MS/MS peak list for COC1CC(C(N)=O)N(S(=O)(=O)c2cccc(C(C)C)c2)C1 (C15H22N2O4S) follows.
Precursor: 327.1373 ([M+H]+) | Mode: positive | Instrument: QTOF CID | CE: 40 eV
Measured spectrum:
91.0544 : 406 = C7H7+; 103.0545 : 21 = C8H7+;
104.0605 : 27 = C8H8+; 117.0705 : 80 = C9H9+;
119.0859 : 1000 = C9H11+; 137.0970 : 37;
147.0918 : 75; 173.0287 : 24;
183.0476 : 72 = C9H11O2S+; 215.0737 : 25;
250.0903 : 25 = C13H16NO2S+; 282.1166 : 24 = C14H20NO3S+
